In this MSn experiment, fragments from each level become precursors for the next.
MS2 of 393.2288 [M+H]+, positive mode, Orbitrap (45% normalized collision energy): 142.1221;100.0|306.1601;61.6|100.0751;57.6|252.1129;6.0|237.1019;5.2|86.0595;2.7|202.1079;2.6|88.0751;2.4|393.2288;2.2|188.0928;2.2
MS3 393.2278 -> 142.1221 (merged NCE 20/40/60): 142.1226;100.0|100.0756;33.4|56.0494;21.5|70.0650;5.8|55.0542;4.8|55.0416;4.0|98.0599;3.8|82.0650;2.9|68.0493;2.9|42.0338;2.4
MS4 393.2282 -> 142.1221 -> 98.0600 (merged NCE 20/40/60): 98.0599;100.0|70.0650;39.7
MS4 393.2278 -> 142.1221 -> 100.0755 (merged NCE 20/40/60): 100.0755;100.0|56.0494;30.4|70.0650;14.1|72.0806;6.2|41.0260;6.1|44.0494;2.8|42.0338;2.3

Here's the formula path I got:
C23H29N4O2+ -(C15H13N3O)-> C8H16NO+ -(C3H8)-> C5H8NO+
C23H29N4O2+ -(C15H13N3O)-> C8H16NO+ -(C3H6)-> C5H10NO+
Chemical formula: C23H28N4O2
Identified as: 2-(4-METHOXYPHENYL)-N-[1-(MORPHOLIN-4-YL)BUTAN-2-YL]QUINAZOLIN-4-AMINE
Molecular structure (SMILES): c1cccc2nc(-c3ccc(OC)cc3)nc(NC(CC)CN3CCOCC3)c12
